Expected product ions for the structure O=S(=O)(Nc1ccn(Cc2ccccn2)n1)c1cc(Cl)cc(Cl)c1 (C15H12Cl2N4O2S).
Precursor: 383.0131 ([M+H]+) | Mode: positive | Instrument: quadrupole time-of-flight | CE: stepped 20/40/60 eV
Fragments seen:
65.039	3
92.050	41	C6H6N+
93.058	100	C6H7N+
96.056	9	C4H6N3+
157.064	4
173.083	5	C9H9N4+
174.091	28
383.013	63	C15H13Cl2N4O2S+
Ion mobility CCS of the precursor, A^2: 183.2
